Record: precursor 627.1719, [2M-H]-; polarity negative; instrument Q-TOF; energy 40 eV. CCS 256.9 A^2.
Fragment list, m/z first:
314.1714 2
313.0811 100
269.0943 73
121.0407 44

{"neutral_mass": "314.0903", "formula": "C16H14N2O5", "groups": "carboxylic acid; amide; benzene ring; pyridine", "smiles": "c12ccc(CNC(=O)c3ccc(C(=O)O)nc3)cc1OCCO2", "name": "5-{[(2,3-dihydro-1,4-benzodioxin-6-yl)methyl]carbamoyl}pyridine-2-carboxylic acid"}
